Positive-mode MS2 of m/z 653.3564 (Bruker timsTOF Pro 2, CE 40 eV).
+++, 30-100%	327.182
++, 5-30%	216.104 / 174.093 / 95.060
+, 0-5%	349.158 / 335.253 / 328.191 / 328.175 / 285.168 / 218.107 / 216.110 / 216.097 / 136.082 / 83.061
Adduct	[2M+H]+
Formula	C18H22N4O2
Groups	amide; benzene ring; imidazole
Smiles	CC(=O)N1CCc2ccccc2C1CC(=O)NCc1cncn1C
Name	2-(2-acetyl-1,2,3,4-tetrahydroisoquinolin-1-yl)-N-[(1-methyl-1H-imidazol-5-yl)methyl]acetamide
